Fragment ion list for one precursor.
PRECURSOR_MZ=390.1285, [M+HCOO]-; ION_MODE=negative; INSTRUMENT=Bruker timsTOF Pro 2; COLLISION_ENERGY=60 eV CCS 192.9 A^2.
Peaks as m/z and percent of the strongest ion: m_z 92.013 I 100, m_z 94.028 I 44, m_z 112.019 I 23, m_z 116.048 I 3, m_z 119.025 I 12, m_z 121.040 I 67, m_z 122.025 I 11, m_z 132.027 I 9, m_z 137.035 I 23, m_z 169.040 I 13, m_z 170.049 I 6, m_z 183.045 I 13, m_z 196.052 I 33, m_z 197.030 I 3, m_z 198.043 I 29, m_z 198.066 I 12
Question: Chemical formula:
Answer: C15H18F3N3O3
Question: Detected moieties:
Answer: amide; pyridine; pyrrolidine; trifluoromethyl
Question: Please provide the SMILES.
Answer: CC(C)Oc1ncccc1C(=O)N1CC(C(N)=O)C(C(F)(F)F)C1
